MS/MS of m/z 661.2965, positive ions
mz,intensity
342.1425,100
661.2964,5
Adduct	[2M+Na]+
Neutral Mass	319.1532
Formula	C16H21N3O4
Fragments	342.1425 C16H21N3NaO4+
Instrument	Bruker timsTOF Pro 2
Collision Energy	20 eV
Ccs	240.9
